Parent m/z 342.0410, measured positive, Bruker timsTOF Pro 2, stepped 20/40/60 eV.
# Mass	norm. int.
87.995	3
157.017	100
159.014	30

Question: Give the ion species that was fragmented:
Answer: [M+H]+
Question: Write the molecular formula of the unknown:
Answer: C14H13Cl2N3O3
Question: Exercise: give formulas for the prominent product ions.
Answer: 157.017 C6H6ClN2O+
Question: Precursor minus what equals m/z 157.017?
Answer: C8H8ClNO2
Question: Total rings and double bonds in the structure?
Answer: 9
Question: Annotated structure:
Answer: COC(=O)c1ccc(NC(=O)c2nn(C)c(C)c2Cl)cc1Cl
